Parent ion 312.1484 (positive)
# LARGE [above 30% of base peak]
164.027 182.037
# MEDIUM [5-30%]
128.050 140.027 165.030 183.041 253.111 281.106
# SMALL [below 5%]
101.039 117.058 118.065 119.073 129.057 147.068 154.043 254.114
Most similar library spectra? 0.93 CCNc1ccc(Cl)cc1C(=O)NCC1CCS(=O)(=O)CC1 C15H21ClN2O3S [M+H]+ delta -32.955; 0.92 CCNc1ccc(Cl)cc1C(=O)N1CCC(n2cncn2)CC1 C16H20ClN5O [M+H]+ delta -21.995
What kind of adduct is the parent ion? [M+H]+
Monoisotopic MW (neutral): 311.1401
Determine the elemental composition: C15H22ClN3O2
List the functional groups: amide; aniline nitrogen; benzene ring; aryl chloride
Inferred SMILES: CCNc1ccc(Cl)cc1C(=O)NC(C(=O)NC)C(C)C
Which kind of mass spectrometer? Bruker timsTOF Pro 2
Which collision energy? 20/40/60 eV combined
